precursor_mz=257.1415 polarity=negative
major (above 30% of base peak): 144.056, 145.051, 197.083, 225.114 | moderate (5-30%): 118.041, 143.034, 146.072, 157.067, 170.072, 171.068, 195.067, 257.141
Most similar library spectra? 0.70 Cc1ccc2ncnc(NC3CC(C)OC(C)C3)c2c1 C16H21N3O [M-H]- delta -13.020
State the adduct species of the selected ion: [M-H]-
Which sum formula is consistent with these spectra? C14H18N4O
Notes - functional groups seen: methoxy; pyridine
Structure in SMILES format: COC1CCCCC1Nc1ccc2nccnc2n1
MS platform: Bruker timsTOF Pro 2
Energy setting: 40 eV
CCS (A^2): 162.8
